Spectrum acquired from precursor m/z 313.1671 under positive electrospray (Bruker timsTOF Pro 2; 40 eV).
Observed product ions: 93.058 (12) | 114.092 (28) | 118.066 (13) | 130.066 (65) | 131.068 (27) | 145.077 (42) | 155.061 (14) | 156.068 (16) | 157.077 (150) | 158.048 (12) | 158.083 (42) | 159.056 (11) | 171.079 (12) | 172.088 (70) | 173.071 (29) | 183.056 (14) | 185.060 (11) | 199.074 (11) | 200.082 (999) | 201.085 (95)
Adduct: [M+H]+
Fragments: 200.082 C11H10N3O+, 172.088 C10H10N3+, 157.077 C10H9N2+, 145.077 C9H9N2+
Formula: C17H20N4O2
Rdbe: 10
Groups: urea; benzene ring; morpholine; pyrrolidine; pyrazole
Smiles: Cc1c(NC(=O)N2C3CCC2COC3)cnn1-c1ccccc1
